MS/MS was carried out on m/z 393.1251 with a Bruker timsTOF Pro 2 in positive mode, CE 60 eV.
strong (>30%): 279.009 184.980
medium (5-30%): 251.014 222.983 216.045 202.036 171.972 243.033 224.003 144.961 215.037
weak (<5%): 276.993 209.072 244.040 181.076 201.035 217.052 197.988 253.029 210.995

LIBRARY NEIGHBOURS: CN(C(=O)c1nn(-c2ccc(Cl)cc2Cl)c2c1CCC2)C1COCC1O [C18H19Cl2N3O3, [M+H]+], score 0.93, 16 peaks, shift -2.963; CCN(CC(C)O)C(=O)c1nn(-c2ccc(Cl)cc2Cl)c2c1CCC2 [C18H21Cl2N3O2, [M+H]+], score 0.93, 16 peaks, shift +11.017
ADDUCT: [M+H]+
FORMULA: C19H22Cl2N4O
FRAGMENTS: 279.009 C13H9Cl2N2O+; 251.014 C12H9Cl2N2+; 222.983 C10H5Cl2N2+
GROUPS: amide; primary amine; benzene ring; pyrrolidine; pyrazole; aryl chloride
SMILES: CC1(CN)CCN(C(=O)c2nn(-c3ccc(Cl)cc3Cl)c3c2CCC3)C1
